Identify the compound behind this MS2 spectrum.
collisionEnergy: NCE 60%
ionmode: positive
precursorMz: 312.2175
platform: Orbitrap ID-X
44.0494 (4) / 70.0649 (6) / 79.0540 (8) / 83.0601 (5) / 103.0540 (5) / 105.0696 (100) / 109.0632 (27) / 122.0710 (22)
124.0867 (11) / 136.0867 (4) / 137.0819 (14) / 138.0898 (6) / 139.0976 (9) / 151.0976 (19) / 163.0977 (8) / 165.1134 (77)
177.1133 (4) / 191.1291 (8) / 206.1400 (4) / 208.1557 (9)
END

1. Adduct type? [M+H]+
2. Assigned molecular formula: C18H25N5
3. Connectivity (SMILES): CC(c1ccccc1)N1CCN(c2ccc(N(C)C)nn2)CC1
4. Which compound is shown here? N,N-dimethyl-6-[4-(1-phenylethyl)piperazin-1-yl]pyridazin-3-amine
